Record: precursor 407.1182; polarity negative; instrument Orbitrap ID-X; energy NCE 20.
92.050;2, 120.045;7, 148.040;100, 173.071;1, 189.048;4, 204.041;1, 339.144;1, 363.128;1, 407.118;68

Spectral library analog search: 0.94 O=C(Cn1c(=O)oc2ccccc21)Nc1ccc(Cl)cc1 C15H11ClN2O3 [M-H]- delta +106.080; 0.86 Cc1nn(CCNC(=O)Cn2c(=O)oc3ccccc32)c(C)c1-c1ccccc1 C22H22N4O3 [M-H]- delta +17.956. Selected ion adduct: [M-H]-. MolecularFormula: C21H20N4O3S. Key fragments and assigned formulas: 189.048 C10H9N2S-. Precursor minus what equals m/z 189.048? C11H10N2O3. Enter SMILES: O=C(Cn1c(=O)oc2ccccc21)NCCn1nc(-c2cccs2)cc1C1CC1.
